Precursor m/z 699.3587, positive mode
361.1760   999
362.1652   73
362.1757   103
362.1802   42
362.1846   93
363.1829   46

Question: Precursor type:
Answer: [2M+Na]+
Question: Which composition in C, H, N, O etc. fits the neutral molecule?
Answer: C18H22N6O
Question: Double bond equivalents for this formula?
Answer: 11
Question: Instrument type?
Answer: Bruker timsTOF Pro 2
Question: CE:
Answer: 40 eV
Question: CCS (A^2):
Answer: 279.1
